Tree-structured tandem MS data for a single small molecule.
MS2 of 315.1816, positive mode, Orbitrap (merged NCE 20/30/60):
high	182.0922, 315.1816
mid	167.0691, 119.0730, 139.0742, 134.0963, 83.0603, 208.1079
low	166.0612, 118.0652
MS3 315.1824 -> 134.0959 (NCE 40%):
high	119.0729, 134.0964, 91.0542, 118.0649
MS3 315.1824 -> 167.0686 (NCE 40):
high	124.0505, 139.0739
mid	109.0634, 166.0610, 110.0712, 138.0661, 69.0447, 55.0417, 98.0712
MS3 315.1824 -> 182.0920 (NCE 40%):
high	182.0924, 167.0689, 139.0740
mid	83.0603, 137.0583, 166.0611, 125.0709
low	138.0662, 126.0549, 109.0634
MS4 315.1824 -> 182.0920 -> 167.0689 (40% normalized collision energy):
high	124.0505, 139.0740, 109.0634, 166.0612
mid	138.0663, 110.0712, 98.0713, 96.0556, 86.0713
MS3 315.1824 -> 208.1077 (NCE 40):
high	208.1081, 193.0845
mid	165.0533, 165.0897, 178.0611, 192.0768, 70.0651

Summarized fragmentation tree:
C17H23N4O2+ -(C8H11N3O2)-> C9H12N+
C17H23N4O2+ -(C10H14N)-> C7H9N3O2+
C17H23N4O2+ -(C9H11N)-> C8H12N3O2+ -(CH3)-> C7H9N3O2+
C17H23N4O2+ -(C7H9N)-> C10H14N3O2+
{"adduct": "[M+H]+", "formula": "C17H22N4O2", "smiles": "COc1cc(OC)nc(N2CCN(c3cccc(C)c3)CC2)n1"}
